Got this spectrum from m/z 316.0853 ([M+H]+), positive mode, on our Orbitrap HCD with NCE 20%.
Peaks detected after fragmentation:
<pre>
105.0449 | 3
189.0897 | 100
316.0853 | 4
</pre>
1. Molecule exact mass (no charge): 315.0775
2. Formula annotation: C16H14ClN3O2
3. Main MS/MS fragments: 189.0897 C10H11N3O+
4. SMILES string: CC(C)(Oc1ccc(Cl)cc1)c1nc(-c2ccncc2)no1
